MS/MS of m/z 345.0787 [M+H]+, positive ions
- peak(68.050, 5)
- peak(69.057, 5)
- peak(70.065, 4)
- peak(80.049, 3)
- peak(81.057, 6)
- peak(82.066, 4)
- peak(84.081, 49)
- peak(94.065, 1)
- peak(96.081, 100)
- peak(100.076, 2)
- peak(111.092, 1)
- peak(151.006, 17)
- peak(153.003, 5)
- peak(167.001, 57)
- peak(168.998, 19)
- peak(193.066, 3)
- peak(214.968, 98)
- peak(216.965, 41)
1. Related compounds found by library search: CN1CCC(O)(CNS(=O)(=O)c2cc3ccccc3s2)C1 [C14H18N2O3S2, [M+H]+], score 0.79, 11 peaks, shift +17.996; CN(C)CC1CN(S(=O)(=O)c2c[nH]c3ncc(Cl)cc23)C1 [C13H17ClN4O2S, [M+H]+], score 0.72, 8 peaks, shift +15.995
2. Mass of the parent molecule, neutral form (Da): 344.0710
3. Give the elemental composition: C13H17ClN4O3S
4. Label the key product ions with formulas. 214.968 C7H4ClN2O2S+; 151.006 C7H4ClN2+; 96.081 C6H10N+; 84.081 C5H10N+; 81.057 C5H7N+
5. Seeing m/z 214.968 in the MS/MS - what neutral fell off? C6H14N2O
6. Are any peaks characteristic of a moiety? 70.065 = pyrrolinium (proline/pyrrolidine immonium)
7. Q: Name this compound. 5-chloro-N-[(3-hydroxy-1-methylpyrrolidin-3-yl)methyl]-1H-pyrrolo[2,3-b]pyridine-3-sulfonamide
8. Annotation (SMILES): CN1CCC(O)(CNS(=O)(=O)c2c[nH]c3ncc(Cl)cc23)C1
9. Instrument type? Bruker timsTOF Pro 2
10. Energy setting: 40 eV
11. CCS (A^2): 182.0
